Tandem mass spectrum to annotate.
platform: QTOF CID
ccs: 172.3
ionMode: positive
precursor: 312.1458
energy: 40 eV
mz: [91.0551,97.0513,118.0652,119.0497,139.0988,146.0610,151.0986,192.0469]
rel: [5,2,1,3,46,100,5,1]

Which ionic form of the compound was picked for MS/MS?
[M+H]+
Which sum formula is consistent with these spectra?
C16H17N5O2
Groups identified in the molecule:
amide; lactam; benzene ring
Top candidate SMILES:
O=C(CN1Cc2ccccc2C1=O)Nc1nnc2n1CCCC2
